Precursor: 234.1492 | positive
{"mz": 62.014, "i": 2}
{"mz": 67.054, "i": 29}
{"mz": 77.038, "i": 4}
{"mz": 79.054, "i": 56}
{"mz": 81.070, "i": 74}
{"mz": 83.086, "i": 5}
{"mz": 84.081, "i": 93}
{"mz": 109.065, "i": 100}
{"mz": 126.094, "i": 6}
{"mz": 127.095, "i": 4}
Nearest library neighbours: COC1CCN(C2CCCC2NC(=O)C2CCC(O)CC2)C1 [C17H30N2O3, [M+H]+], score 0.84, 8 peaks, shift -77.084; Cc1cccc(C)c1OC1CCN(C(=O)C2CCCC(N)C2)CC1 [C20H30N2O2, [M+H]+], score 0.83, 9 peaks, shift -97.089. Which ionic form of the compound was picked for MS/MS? [M+H-CH3OH]+. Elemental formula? C15H23NO3. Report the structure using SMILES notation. COC(=O)CC1(NC(=O)CC2C=CCC2)CCCC1. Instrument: Bruker timsTOF Pro 2. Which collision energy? 40 eV. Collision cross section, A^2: 150.2.
